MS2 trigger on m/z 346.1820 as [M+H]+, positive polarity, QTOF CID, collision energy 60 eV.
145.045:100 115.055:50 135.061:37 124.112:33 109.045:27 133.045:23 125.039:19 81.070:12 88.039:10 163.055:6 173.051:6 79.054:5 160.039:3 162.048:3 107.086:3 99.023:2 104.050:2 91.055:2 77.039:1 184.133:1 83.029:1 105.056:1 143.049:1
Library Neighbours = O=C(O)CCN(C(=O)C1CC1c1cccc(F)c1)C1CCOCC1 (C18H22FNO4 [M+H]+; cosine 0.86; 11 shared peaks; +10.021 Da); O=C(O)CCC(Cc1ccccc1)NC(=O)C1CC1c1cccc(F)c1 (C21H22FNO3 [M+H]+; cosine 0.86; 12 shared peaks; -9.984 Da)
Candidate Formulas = C20H24FNO3 (+2.0 ppm), C16H23N7S (+3.4 ppm), C15H22F3N5O (-8.5 ppm); 42 CHNOPSFCl formulas within 10 ppm
Formula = C20H24FNO3
Precursor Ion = C20H25FNO3+
Fragments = 145.045 C10H6F+, 135.061 C9H8F+, 133.045 C9H6F+, 125.039 C10H5+, 124.112 C8H14N+, 115.055 C9H7+, 109.045 C7H6F+, 81.070 C6H9+
Diagnostic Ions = 109.045 = fluorobenzyl
Groups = ester, amide, methoxy, benzene ring, pyrrolidine, aryl fluoride
Smiles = COC(=O)C1CC2CCCCC2N1C(=O)C1CC1c1ccc(F)cc1
